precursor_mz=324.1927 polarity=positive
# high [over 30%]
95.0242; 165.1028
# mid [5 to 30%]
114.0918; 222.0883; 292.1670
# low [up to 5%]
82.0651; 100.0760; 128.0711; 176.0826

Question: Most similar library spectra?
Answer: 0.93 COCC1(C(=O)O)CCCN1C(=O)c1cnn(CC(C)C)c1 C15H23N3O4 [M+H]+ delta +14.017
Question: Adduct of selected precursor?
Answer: [M+H]+
Question: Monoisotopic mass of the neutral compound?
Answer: 323.1845
Question: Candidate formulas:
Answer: C15H30ClNO4 (-2.8 ppm), C16H25N3O4 (+2.8 ppm), C14H30FN3S2 (-3.4 ppm); 24 CHNOPSFCl formulas within 10 ppm
Question: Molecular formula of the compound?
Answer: C16H25N3O4
Question: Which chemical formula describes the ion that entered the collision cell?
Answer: C16H26N3O4+
Question: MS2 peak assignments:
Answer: 292.1670 C15H22N3O3+, 222.0883 C10H12N3O3+, 165.1028 C9H13N2O+, 128.0711 C6H10NO2+, 114.0918 C6H12NO+, 95.0242 C4H3N2O+, 82.0651 C5H8N+
Question: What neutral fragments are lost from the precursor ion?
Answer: CH4O (methanol) to 292.1670
Question: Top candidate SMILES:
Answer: C(C)C(CC)n1ccc(C(=O)N2CCCC2(COC)C(=O)O)n1
Question: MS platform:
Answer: Bruker timsTOF Pro 2
Question: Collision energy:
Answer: 40 eV
Question: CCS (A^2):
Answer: 177.2
